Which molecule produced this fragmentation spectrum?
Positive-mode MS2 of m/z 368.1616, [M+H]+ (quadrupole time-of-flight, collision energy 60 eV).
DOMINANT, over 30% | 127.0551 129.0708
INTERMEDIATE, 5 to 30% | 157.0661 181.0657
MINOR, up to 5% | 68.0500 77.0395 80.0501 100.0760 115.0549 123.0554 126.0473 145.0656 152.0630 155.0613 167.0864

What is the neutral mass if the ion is [M+H]+? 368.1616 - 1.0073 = 367.1543 Da.
74 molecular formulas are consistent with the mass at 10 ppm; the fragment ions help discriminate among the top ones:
C13H21N9O2S +1.2 ppm, 99%
C20H21N3O4 +3.0 ppm, 99%
C18H23F2N3OS +3.6 ppm, 99%
C18H18FN7O -3.7 ppm, 99%
Fragment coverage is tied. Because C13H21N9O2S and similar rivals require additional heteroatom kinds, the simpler C20H21N3O4 is chosen (+3.0 ppm; RDBE 12).
Main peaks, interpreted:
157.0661 C11H9O+, loss of C9H13N3O3
145.0656 C10H9O+, loss of C10H13N3O3
129.0708 C10H9+, loss of C10H13N3O4
127.0551 C10H7+, loss of C10H15N3O4
Fragment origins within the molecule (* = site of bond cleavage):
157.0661 *COc1ccc2ccccc2c1
145.0656 *Oc1ccc2ccccc2c1
129.0708 *c1ccc2ccccc2c1
127.0551 *c1ccc2ccccc2c1
Annotation: c12ccccc1cc(OCC(=O)N1CC(OC)CC1c1nnc(C)o1)cc2, C20H21N3O4
